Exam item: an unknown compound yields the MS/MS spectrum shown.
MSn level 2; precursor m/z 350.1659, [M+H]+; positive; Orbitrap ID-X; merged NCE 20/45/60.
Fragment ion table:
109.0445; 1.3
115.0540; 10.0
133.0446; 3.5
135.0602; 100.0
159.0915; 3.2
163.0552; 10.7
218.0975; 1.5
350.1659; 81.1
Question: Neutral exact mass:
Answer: 349.1590
Question: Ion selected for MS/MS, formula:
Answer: C21H21FN3O+
Question: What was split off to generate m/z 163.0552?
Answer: C11H13N3
Question: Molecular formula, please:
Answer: C21H20FN3O
Question: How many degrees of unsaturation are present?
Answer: 13
Question: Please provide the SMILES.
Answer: C1CC1(C(=O)N1CC(n2c(C)nc3ccccc32)C1)c1ccc(F)cc1
